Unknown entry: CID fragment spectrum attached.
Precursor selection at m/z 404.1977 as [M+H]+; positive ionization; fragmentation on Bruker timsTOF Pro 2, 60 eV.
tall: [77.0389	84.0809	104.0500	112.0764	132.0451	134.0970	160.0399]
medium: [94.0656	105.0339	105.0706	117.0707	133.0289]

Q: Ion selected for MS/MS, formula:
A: C24H26N3O3+
Q: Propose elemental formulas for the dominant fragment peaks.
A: 134.0970 C9H12N+, 132.0451 C8H6NO+, 84.0809 C5H10N+
Q: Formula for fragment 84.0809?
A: C5H10N+
Q: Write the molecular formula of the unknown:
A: C24H25N3O3
Q: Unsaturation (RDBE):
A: 14
Q: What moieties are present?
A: amide, benzene ring, piperidine
Q: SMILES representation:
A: N1(C(=O)C2CCN(C(=O)Cc3noc4ccccc34)CC2)CCc2ccccc2C1
